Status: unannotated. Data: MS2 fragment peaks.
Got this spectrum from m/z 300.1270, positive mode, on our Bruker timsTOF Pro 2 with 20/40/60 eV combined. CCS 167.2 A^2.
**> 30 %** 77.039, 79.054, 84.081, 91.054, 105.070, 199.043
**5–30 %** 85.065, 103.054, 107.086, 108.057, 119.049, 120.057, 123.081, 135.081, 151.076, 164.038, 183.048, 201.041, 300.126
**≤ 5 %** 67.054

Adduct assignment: [M+H]+
Give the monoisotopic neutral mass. 299.1191
What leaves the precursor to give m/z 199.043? C5H11NO
Provide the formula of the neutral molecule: C14H21NO4S
Canonical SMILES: COc1cc(C)c(C)cc1S(=O)(=O)NCC1CCCO1
So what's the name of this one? 2-methoxy-4,5-dimethyl-N-[(oxolan-2-yl)methyl]benzene-1-sulfonamide
